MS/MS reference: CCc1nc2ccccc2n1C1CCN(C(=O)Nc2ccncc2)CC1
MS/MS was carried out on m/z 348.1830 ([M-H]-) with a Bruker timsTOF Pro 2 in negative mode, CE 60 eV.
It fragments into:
| # | Product m/z | int | annotation |
| ----- | ----- | ----- | ----- |
| 1 | 130.0530 | 100 | C8H6N2- |
| 2 | 131.0491 | 3 |  |
| 3 | 143.0608 | 12 | C9H7N2- |
| 4 | 145.0765 | 100 | C9H9N2- |
Collision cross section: 201.4
